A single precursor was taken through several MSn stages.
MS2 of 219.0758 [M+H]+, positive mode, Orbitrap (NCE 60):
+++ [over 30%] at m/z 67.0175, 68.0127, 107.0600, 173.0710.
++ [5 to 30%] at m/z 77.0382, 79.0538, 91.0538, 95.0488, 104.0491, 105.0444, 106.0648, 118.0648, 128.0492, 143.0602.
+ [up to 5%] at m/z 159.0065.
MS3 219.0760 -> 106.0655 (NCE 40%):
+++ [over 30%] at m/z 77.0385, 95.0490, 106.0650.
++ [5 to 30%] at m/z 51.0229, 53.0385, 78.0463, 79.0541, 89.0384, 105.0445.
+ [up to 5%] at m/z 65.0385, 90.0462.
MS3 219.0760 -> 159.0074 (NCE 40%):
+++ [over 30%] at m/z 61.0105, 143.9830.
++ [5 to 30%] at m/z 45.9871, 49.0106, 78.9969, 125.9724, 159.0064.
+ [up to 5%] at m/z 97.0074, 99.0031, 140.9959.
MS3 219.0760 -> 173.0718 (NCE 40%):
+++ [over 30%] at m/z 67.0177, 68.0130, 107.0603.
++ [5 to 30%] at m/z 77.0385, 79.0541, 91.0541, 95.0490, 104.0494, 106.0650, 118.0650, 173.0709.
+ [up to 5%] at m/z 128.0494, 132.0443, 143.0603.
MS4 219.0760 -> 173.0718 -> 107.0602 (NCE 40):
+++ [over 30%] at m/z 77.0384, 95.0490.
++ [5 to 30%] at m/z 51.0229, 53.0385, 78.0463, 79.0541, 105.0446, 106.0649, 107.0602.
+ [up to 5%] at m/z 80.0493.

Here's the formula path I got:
C11H11N2O3+ -(C4H3NO3)-> C7H8N+
C11H11N2O3+ -(C2H8N2)-> C9H3O3+
C11H11N2O3+ -(CH2O2)-> C10H9N2O+
Formula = C11H10N2O3
Smiles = c1(N2N=C(CC(=O)O)CC2=O)ccccc1
